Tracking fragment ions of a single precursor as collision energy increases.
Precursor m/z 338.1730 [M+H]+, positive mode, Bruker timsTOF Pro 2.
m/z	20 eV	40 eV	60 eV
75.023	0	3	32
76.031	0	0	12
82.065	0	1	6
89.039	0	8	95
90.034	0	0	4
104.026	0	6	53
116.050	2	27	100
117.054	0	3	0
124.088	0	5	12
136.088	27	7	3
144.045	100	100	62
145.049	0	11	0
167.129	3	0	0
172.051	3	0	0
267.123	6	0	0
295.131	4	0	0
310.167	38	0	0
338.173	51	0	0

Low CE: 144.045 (C9H6NO+) most intense. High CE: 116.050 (C8H6N+) most intense.
Fragments: 144.045 C9H6NO+; 136.088 C7H10N3+; 124.088 C6H10N3+; 116.050 C8H6N+; 104.026 C5H2N3+; 89.039 C7H5+; 76.031 C6H4+; 75.023 C6H3+
Formula: C17H19N7O
Smiles: CN(Cc1nnc(C2CC2)n1C)C(=O)c1ccc(-n2ccnn2)cc1
Name: N-[(5-cyclopropyl-4-methyl-4H-1,2,4-triazol-3-yl)methyl]-N-methyl-4-(1H-1,2,3-triazol-1-yl)benzamide
